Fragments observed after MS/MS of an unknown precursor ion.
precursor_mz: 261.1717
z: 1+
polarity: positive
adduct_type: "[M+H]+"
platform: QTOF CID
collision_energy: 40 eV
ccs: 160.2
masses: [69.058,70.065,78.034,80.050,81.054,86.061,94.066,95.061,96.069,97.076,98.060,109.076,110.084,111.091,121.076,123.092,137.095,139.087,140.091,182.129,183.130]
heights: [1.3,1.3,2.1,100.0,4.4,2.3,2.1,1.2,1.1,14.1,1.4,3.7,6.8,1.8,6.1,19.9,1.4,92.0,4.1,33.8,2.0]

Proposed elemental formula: C14H20N4O
Deduced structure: Cc1n[nH]c(C)c1C1COCCN1Cc1cc[nH]c1
